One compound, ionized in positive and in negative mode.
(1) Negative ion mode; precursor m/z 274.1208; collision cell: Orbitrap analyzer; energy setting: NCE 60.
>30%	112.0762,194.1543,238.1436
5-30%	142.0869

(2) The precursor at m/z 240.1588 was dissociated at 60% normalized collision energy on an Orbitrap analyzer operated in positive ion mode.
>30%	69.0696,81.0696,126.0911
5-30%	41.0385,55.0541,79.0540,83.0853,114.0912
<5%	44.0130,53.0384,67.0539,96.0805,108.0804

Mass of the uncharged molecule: 239.1514 from 274.1208 as [M+Cl]-, 239.1515 from 240.1588 as [M+H]+.
{"formula": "C13H21NO3", "fragments": "from the [M+H]+ precursor, 126.0911 C7H12NO+, 114.0912 C6H12NO+, 81.0696 C6H9+, 79.0540 C6H7+, 69.0696 C5H9+", "smiles": "C1CCCC1C(=O)NC1CCC(C(=O)O)CC1"}
